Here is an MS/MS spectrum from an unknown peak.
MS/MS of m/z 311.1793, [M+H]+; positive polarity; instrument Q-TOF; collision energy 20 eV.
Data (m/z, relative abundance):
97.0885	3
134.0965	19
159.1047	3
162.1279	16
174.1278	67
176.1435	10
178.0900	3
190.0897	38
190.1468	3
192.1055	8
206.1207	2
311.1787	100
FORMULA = C16H26N2O2S
SMILES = CCC1CN(C)c2ccccc2CN1CCS(=O)(=O)CC
NAME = 4-[2-(ethanesulfonyl)ethyl]-3-ethyl-1-methyl-2,3,4,5-tetrahydro-1H-1,4-benzodiazepine
